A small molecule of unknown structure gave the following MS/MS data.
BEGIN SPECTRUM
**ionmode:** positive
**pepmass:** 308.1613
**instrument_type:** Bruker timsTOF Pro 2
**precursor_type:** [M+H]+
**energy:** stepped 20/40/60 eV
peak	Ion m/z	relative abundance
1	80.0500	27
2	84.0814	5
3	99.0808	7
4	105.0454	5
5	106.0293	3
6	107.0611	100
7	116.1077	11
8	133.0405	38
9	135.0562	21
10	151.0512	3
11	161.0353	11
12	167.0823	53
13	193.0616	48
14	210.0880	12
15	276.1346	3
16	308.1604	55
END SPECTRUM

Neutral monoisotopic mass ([M+H]+): 308.1613 - 1.0073 = 307.1540 Da
The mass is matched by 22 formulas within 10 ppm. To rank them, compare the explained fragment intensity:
C15H21N3O4 +2.7 ppm, 96%
C13H18FN7O -5.4 ppm, 63%
C9H22N7O3P +6.0 ppm, 63%
m/z 167.0823 fits C15H21N3O4 (as C8H11N2O2+) and rules out C13H18FN7O.
Of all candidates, C15H21N3O4 explains the product ions best (+2.7 ppm, RDBE 7).
Proposed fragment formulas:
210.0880 C9H12N3O3+, loss of C6H10O
193.0616 C9H9N2O3+, loss of C6H13NO
167.0823 C8H11N2O2+, loss of C7H11NO2
161.0353 C8H5N2O2+, loss of C7H17NO2
135.0562 C7H7N2O+, loss of C8H15NO3
133.0405 C7H5N2O+, loss of C8H17NO3
116.1077 C6H14NO+, loss of C9H8N2O3
107.0611 C6H7N2+, loss of C9H15NO4
80.0500 C5H6N+, loss of C10H16N2O4
Identified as c1cc(CC(=O)OC)nc(NC(=O)NC2(COC)CCC2)c1 (molecular formula C15H21N3O4).
